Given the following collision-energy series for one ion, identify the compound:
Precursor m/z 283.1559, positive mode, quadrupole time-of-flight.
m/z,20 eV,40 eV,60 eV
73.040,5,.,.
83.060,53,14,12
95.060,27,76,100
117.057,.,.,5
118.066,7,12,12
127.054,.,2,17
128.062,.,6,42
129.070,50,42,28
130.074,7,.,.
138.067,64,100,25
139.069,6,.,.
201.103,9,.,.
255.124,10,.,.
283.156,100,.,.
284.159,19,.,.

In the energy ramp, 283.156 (C16H19N4O+) starts as the base peak and 95.060 (C5H7N2+) ends as it.
Anyone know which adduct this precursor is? [M+H]+. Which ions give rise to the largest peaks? 138.067 C6H8N3O+, 129.070 C10H9+, 128.062 C10H8+, 127.054 C10H7+, 118.066 C8H8N+, 95.060 C5H7N2+, 83.060 C4H7N2+. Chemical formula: C16H18N4O. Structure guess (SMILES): C1CC2c3ccccc3C1N2C(=O)NCc1cnn(C)c1. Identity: N-[(1-methyl-1H-pyrazol-4-yl)methyl]-11-azatricyclo[6.2.1.0,2,7]undeca-2,4,6-triene-11-carboxamide.
